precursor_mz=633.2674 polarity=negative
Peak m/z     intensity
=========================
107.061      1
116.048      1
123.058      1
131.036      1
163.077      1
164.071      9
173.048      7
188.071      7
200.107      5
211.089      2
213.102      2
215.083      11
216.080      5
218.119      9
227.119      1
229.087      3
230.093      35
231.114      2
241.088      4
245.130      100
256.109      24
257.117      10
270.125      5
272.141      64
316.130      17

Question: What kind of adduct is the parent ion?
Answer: [2M-H]-
Question: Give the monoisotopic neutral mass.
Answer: 317.1376
Question: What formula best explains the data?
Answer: C16H19N3O4
Question: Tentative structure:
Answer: COc1cc(C(=O)Nc2cnn(C(C)(C)C(=O)O)c2)ccc1C
Question: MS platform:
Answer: Bruker timsTOF Pro 2
Question: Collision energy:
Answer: 60 eV
Question: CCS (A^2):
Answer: 247.7
